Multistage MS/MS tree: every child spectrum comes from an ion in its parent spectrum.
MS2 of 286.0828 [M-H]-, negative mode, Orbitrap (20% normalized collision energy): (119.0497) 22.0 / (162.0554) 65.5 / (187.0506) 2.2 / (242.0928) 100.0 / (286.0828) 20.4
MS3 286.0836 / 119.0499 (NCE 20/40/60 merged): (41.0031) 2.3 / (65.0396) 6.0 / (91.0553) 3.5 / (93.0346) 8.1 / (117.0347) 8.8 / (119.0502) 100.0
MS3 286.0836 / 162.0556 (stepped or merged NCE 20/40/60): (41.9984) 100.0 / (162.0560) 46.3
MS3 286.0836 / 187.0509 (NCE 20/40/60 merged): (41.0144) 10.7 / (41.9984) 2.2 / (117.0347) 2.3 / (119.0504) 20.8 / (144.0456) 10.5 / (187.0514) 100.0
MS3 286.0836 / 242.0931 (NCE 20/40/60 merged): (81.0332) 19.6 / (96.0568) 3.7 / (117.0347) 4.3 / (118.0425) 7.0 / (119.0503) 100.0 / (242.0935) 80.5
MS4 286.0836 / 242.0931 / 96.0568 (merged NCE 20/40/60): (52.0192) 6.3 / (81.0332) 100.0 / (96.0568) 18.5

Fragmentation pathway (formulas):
C14H12N3O4-, minus C6H5N3O3 gives C8H7O-
C14H12N3O4-, minus C5H4N2O2 gives C9H8NO2-
C14H12N3O4-, minus CO2 gives C13H12N3O2-, minus C9H6O2 gives C4H6N3-
{"formula": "C14H13N3O4", "smiles": "O=C(O)Cn1ccc(NC(=O)c2ccc3c(c2)CCO3)n1"}
